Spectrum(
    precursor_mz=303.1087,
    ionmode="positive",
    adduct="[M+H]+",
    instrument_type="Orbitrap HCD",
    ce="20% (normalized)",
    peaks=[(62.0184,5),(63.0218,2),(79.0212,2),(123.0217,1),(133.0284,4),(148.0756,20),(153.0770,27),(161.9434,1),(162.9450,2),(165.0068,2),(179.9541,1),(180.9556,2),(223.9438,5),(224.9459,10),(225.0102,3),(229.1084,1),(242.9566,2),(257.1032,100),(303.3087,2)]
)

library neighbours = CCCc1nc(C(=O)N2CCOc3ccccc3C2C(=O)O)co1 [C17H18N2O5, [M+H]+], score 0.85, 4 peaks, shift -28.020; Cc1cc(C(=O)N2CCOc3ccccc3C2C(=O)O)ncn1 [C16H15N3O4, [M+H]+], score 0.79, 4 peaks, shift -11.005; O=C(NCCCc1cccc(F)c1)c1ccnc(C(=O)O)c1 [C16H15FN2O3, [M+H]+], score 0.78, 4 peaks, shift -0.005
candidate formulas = C12H22ClF2O2P (+0.1 ppm), C14H14N4O4 (-0.3 ppm), C12H16F2N4OS (+0.4 ppm), C9H23ClN4OS2 (+4.1 ppm); 24 CHNOPSFCl formulas within 5 ppm
formula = C14H14N4O4
fragments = 257.1032 C13H13N4O2+; 153.0770 C6H9N4O+; 148.0756 C9H10NO+
rdbe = 10
smiles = O=C(O)C1c2ccccc2OCCN1C(=O)Cn1nccn1
name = 4-[2-(2H-1,2,3-triazol-2-yl)acetyl]-2,3,4,5-tetrahydro-1,4-benzoxazepine-5-carboxylic acid
